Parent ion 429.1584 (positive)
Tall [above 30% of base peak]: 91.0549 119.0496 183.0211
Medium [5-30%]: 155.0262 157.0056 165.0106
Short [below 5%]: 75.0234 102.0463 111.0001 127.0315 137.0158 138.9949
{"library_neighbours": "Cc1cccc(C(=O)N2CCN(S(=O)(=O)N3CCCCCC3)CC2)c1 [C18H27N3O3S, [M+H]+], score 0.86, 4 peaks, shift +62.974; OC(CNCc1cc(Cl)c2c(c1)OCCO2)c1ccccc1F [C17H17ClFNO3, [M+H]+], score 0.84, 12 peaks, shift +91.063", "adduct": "[M+H]+", "formula": "C23H25ClN2O4", "fragments": "183.0211 C9H8ClO2+, 157.0056 C7H6ClO2+, 155.0262 C8H8ClO+, 119.0496 C8H7O+, 91.0549 C7H7+", "smiles": "Cc1ccc(C(=O)N2CCCC(C(=O)NCc3cc(Cl)c4c(c3)OCCO4)C2)cc1", "name": "N-[(8-chloro-2,3-dihydro-1,4-benzodioxin-6-yl)methyl]-1-(4-methylbenzoyl)piperidine-3-carboxamide", "instrument": "Bruker timsTOF Pro 2", "collision_energy": "60 eV", "ccs": "204.0"}
